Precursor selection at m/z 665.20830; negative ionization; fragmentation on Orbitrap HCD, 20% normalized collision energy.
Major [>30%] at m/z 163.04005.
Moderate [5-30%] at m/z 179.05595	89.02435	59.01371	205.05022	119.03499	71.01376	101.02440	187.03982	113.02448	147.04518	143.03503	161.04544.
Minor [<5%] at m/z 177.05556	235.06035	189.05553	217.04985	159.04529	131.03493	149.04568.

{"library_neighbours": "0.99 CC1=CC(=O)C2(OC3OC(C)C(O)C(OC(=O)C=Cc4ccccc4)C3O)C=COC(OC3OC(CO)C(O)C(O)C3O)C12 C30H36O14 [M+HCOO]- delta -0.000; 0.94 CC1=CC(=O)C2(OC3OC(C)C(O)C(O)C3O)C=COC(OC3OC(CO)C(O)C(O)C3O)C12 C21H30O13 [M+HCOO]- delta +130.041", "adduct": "[M+HCOO]-", "formula": "C30H36O14", "fragments": "205.05022 C11H9O4-; 179.05595 C6H11O6-; 163.04005 C9H7O3-; 89.02435 C3H5O3-; 59.01371 C2H3O2-", "smiles": "CC1=CC(=O)C2(OC3OC(C)C(O)C(O)C3OC(=O)C=Cc3ccccc3)C=COC(OC3OC(CO)C(O)C(O)C3O)C12"}
